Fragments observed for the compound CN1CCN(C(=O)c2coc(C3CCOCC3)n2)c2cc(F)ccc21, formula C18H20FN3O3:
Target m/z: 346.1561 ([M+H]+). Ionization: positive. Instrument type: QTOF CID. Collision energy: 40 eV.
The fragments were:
94.0656 10
96.0812 6
106.0656 7
122.0603 7
124.0760 7
134.0608 6
150.0560 15
151.0657 15
152.0710 15
162.0553 6
165.0827 16
166.0906 100
180.0661 40
